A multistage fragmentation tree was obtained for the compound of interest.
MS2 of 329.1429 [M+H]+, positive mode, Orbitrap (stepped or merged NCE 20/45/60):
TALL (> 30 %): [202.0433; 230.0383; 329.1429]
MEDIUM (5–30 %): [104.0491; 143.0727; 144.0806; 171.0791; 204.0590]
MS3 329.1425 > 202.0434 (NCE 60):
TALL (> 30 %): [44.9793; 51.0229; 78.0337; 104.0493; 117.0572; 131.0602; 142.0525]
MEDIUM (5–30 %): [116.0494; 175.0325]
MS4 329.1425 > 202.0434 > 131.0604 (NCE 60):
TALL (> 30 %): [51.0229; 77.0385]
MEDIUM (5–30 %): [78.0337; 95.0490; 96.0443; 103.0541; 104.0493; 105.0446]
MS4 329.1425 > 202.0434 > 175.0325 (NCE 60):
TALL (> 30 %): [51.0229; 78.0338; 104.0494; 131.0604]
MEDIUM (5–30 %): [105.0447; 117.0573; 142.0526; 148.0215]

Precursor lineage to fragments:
C17H21N4OS+ -(C7H13NO)-> C10H8N3S+ -(CHN)-> C9H7N2S+
FORMULA: C17H20N4OS
SMILES: C1CCCCC1NC(=O)CSc1ccc(-c2ccncc2)nn1
